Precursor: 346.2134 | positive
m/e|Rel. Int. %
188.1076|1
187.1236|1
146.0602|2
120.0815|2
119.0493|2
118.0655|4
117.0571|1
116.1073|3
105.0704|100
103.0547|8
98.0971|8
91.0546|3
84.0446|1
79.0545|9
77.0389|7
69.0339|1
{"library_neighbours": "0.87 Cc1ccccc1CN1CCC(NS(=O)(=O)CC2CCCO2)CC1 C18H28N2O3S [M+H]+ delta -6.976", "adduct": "[M+H]+", "formula": "C19H27N3O3", "smiles": "C(c1ccccc1CNC(=O)N1CC(C)OC(C)C1)N1CCCC1=O", "instrument": "Bruker timsTOF Pro 2", "collision_energy": "60 eV", "ccs": "187.3"}
